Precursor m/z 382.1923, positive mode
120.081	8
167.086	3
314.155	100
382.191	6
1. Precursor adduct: [M+H]+
2. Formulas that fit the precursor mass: C25H23N3O (+2.4 ppm), C20H29FNO3P (-4.9 ppm), C14H23N9O4 (-6.0 ppm), C14H28F5N3OS (-6.0 ppm); 60 CHNOPSFCl formulas within 10 ppm
3. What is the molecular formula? C25H23N3O
4. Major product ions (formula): 314.155 C22H20NO+, 120.081 C8H10N+
5. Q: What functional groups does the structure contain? amide, benzene ring, pyrazole
6. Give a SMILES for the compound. O=C(NCc1ccc(Cn2cccn2)cc1)C(c1ccccc1)c1ccccc1
7. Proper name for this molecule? 2,2-diphenyl-N-({4-[(1H-pyrazol-1-yl)methyl]phenyl}methyl)acetamide
8. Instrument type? Bruker timsTOF Pro 2
9. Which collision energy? 20 eV
10. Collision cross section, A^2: 189.6
